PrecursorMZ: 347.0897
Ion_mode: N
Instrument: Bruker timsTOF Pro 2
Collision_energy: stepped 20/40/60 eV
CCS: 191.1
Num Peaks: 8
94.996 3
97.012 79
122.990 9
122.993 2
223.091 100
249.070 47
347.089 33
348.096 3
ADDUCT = [M-H]-
PRECURSOR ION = C17H19N2O2S2-
FRAGMENTS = 249.070 C12H13N2O2S-; 223.091 C11H15N2OS-; 97.012 C5H5S-
FORMULA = C17H20N2O2S2
RDBE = 9
NAME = 5-methyl-N-{1-[2-(thiophen-2-yl)acetyl]piperidin-4-yl}thiophene-2-carboxamide
SMILES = Cc1ccc(C(=O)NC2CCN(C(=O)Cc3cccs3)CC2)s1
